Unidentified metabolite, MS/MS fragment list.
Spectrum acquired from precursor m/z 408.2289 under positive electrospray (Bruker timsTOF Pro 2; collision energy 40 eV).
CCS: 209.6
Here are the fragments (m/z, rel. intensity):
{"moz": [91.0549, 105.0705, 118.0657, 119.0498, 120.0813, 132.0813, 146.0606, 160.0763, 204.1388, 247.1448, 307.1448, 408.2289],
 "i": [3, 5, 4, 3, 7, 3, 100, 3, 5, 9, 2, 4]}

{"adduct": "[M+H]+", "neutral_mass": "407.2209", "precursor_ion": "C24H30N3O3+", "fragments": "247.1448 C14H19N2O2+; 204.1388 C13H18NO+; 146.0606 C9H8NO+; 120.0813 C8H10N+; 105.0705 C8H9+", "diagnostic_ions": "91.0549 = benzyl/tropylium", "formula": "C24H29N3O3", "rdbe": "12", "groups": "amide; alcohol; tertiary amine; benzene ring; piperidine", "smiles": "O=C(NCc1ccccc1CN1CCC(O)CC1)C(=O)Nc1ccc2c(c1)CCC2"}
